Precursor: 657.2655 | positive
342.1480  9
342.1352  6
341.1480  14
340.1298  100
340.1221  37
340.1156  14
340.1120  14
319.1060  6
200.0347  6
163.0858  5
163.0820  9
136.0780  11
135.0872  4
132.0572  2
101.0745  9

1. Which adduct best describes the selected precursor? [2M+Na]+
2. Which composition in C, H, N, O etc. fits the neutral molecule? C16H19N3O4
3. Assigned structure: C1(=O)CC2CCC(CN1)N2C(=O)c1cc(NC(C)=O)ccc1O
4. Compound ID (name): N-(4-hydroxy-3-{4-oxo-3,9-diazabicyclo[4.2.1]nonane-9-carbonyl}phenyl)acetamide
5. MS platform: Bruker timsTOF Pro 2
6. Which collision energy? stepped 20/40/60 eV
7. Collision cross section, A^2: 240.7
